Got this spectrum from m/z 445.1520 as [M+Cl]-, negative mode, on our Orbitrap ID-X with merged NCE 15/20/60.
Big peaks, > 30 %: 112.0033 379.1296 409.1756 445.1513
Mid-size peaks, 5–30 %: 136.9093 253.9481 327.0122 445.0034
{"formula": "C23H26N2O5", "smiles": "COc1cc(C(=O)Nc2ccc3c(c2)N(C(=O)C2CC2)CCC3)cc(OC)c1OC"}
